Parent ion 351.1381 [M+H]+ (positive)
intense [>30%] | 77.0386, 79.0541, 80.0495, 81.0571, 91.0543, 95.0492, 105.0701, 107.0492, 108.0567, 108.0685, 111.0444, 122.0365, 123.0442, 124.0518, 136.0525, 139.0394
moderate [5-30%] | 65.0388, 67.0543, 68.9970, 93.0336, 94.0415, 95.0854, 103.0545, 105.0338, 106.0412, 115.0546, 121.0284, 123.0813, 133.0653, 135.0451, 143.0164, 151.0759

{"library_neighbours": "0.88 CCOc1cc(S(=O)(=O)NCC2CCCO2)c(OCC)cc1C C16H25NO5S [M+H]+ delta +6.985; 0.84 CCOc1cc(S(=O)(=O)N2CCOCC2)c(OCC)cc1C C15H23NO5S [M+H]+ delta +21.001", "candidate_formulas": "C12H25F2O7P (+0.6 ppm), C15H16F2N6O2 (+1.6 ppm), C17H22N2O4S (+2.3 ppm), C19H20F2O4 (-6.1 ppm), C10H22F3N4O4P (-6.4 ppm); 82 CHNOPSFCl formulas within 10 ppm", "formula": "C17H22N2O4S", "groups": "sulfonamide; benzene ring; pyridine", "name": "2,5-diethoxy-4-methyl-N-(6-methylpyridin-2-yl)benzene-1-sulfonamide", "smiles": "CCOc1cc(S(=O)(=O)Nc2cccc(C)n2)c(OCC)cc1C", "instrument": "Bruker timsTOF Pro 2", "collision_energy": "60 eV", "ccs": "183.1"}
